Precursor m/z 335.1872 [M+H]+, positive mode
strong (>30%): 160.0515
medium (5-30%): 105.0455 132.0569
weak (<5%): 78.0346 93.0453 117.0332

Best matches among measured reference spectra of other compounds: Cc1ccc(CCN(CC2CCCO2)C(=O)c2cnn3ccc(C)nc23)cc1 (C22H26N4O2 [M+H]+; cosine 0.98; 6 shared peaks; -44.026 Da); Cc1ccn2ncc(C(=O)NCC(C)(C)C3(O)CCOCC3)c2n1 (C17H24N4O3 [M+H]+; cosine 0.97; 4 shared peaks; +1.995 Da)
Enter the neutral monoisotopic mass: 334.1794
What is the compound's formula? C20H22N4O
Best-matching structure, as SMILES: Cc1ccn2ncc(C(=O)N3CCCC3CCc3ccccc3)c2n1
Instrument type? Bruker timsTOF Pro 2
Energy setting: 60 eV
CCS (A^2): 175.5
